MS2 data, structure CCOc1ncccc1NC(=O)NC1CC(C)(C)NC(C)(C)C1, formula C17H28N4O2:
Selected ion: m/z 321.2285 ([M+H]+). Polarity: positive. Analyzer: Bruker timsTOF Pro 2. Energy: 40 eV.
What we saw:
s (over 30%): [84.0819, 111.0563, 123.1178]
m (5 to 30%): [81.0711, 137.0353, 139.0870, 140.1440, 165.0668]
